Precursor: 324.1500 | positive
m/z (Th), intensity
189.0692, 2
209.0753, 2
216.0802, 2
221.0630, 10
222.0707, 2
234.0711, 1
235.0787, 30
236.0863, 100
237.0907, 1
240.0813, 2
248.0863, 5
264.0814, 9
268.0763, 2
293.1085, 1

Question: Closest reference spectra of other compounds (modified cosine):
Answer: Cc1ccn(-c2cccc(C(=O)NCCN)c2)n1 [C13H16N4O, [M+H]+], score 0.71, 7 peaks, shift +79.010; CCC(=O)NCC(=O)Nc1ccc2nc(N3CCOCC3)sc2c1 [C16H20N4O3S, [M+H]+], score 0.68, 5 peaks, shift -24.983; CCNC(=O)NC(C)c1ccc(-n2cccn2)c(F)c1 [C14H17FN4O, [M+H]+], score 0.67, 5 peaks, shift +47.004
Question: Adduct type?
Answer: [M+H]+
Question: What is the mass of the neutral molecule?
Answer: 323.1434
Question: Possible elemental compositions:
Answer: C9H16F3N9O (-0.8 ppm), C19H18FN3O (-2.1 ppm), C13H26ClN3O2S (-2.2 ppm), C12H15F2N9 (+2.7 ppm); 18 CHNOPSFCl formulas within 5 ppm
Question: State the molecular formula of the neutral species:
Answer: C19H18FN3O
Question: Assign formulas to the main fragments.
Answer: 264.0814 C17H11FNO+, 248.0863 C17H11FN+, 236.0863 C16H11FN+, 235.0787 C16H10FN+, 221.0630 C15H8FN+
Question: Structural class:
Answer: Organoheterocyclic compounds > Indoles and derivatives > Indoles
Question: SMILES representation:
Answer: CNCc1ccc(-c2[nH]c3cc(F)cc4c3c2CCNC4=O)cc1
Question: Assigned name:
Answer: Rucaparib
Question: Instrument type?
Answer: Orbitrap ID-X
Question: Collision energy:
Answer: NCE 60%
